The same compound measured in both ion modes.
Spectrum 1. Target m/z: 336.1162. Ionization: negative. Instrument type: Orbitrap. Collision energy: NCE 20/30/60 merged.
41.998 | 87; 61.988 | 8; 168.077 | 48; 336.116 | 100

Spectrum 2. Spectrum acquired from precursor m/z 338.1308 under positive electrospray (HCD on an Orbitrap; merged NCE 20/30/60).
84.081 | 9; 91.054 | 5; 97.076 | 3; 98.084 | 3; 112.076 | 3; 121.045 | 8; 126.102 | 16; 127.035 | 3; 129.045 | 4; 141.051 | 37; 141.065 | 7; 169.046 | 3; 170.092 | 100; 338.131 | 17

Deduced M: 337.1235 from 336.1162 as [M-H]-; 337.1235 from 338.1308 as [M+H]+.
{"formula": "C16H17F2N3O3", "fragments": "from the [M+H]+ precursor, 170.092 C7H12N3O2+; 141.051 C8H7F2+; 126.102 C6H12N3+; 121.045 C8H6F+; 84.081 C5H10N+", "smiles": "Fc1c(F)cccc1CCC(=O)N1CCCC(c2n[nH]c(=O)o2)C1"}
